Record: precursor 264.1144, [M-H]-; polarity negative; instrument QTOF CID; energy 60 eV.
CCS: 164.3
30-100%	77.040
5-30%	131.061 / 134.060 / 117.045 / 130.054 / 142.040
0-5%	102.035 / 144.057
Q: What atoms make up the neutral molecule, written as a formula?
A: C16H15N3O
Q: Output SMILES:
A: CN(Cc1nc2ccccc2[nH]1)C(=O)c1ccccc1
